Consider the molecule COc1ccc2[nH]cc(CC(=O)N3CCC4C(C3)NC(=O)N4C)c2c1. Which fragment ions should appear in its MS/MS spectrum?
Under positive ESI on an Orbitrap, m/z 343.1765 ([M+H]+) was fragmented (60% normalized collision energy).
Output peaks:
tall: m/z 160.0757
medium: m/z 145.0523 / 82.0650 / 156.1132
short: m/z 125.0709 / 117.0573 / 188.0708 / 70.0650
